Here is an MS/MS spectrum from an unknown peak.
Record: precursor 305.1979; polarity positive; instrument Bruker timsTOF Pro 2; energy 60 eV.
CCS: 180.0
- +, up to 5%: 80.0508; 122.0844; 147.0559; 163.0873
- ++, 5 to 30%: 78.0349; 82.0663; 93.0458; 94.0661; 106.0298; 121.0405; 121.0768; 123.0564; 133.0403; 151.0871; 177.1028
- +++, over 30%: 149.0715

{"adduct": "[M+H]+", "formula": "C16H24N4O2", "smiles": "CCN(CC)c1ccc(C(=O)N2CCC(C(N)=O)CC2)cn1"}
